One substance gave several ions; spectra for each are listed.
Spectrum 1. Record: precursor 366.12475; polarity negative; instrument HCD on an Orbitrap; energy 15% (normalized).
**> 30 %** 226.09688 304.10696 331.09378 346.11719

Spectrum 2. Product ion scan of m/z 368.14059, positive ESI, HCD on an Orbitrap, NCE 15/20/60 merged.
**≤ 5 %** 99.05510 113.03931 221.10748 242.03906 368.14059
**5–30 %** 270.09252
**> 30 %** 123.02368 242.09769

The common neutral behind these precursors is 367.1320 from 366.12475 as [M-H]-; 367.1333 from 368.14059 as [M+H]+.
{"formula": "C20H18FN3O3", "fragments": "from the [M+H]+ precursor, 270.09252 C16H13FNO2+; 242.09769 C15H13FNO+; 123.02368 C7H4FO+; 99.05510 C4H7N2O+", "smiles": "c1c(NC(=O)C(Cc2ccccc2)NC(=O)c2ccccc2F)noc1C"}
